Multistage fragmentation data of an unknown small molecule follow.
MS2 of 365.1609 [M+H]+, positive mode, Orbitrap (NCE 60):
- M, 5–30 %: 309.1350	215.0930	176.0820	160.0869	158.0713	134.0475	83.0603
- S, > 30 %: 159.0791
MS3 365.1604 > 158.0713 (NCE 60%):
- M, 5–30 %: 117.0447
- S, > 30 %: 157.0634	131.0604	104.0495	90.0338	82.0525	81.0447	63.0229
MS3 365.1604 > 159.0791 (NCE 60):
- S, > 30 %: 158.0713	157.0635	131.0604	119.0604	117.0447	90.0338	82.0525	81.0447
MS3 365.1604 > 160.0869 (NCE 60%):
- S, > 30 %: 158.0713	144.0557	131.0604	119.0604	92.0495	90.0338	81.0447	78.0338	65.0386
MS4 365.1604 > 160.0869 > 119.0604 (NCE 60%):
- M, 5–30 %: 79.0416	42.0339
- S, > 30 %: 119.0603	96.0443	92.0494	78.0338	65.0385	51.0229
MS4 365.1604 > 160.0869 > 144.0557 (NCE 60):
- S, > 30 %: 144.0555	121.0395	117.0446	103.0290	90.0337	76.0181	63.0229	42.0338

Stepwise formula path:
C20H21N4O3+ -(C11H13NO3)-> C9H8N3+
C20H21N4O3+ -(C11H12NO3)-> C9H9N3+
C20H21N4O3+ -(C11H11NO3)-> C9H10N3+ -(C2H3N)-> C7H7N2+
C20H21N4O3+ -(C11H11NO3)-> C9H10N3+ -(CH4)-> C8H6N3+
Formula	C20H20N4O3
Smiles	Cc1nccn1-c1ccnc(C(=O)NCCc2ccc3c(c2)OCCO3)c1
